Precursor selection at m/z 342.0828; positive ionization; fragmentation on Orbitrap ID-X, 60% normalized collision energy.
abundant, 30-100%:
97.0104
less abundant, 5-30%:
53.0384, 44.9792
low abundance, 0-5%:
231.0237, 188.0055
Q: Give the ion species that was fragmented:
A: [M+H]+
Q: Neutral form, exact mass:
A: 341.0756
Q: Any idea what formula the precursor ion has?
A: C15H20NO4S2+
Q: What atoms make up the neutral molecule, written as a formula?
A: C15H19NO4S2
Q: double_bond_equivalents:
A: 7
Q: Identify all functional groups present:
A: sulfonamide, benzene ring, thiophene
Q: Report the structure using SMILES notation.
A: O=S(=O)(NCc1cccs1)c1cc(OCC)ccc1OCC
